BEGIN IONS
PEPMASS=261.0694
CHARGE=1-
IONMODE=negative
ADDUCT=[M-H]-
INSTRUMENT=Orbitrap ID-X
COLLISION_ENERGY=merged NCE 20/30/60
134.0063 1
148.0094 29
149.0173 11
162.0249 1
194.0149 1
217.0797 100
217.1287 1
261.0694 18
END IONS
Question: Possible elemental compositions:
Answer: C13H14N2O2S (-3.5 ppm), C5H13ClF2N6O2 (+3.9 ppm), C5H16ClFN6OS (-4.6 ppm), C13H11FN2O3 (+5.0 ppm); 16 CHNOPSFCl formulas within 5 ppm
Question: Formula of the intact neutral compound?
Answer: C13H14N2O2S
Question: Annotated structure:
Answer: n1c(N2CCCC(C(=O)O)C2)sc2ccccc12
